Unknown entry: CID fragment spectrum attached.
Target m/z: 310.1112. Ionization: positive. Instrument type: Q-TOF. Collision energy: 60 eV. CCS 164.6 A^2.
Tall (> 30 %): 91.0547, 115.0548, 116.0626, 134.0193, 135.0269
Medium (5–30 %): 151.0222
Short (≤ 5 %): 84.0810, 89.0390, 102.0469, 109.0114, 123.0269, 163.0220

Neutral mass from [M+H]+: 310.1112 - 1.0073 = 309.1039 Da.
formula_candidates=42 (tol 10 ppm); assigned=C15H19NO4S; error=+1.4 ppm; rdbe=7
Explained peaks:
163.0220 C9H7OS+, loss of C6H13NO3
151.0222 C8H7OS+, loss of C7H13NO3
135.0269 C8H7S+, loss of C7H13NO4
134.0193 C8H6S+, loss of C7H14NO4
116.0626 C9H8+, loss of C6H12NO4S
115.0548 C9H7+, loss of C6H13NO4S
109.0114 C6H5S+, loss of C9H15NO4
91.0547 C7H7+, loss of C8H13NO4S; benzyl/tropylium
Taken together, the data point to CC1OCCC1NC(=O)C1CCS(=O)(=O)c2ccccc21 (C15H19NO4S).
